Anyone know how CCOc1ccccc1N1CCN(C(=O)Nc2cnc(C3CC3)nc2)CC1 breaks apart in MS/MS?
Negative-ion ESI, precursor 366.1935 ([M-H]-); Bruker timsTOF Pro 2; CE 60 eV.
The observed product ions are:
108.0459: 1000 / 134.0725: 721 / 107.0376: 281 / 120.0451: 138 / 107.0615: 76 / 118.0299: 71 / 133.0652: 29 / 177.1042: 28
